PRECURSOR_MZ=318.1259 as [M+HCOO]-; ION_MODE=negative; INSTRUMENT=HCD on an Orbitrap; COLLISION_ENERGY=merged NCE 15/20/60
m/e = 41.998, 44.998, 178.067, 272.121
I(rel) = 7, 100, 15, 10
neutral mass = 273.1277
candidate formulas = C15H16FN3O (-0.2 ppm), C17H20ClN (-2.7 ppm), C12H17F2N3O2 (-4.3 ppm); 7 CHNOPSFCl formulas within 5 ppm
formula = C15H16FN3O
precursor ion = C16H17FN3O3-
smiles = O=C(NCc1cn[nH]c1C)C1CC1c1ccc(F)cc1
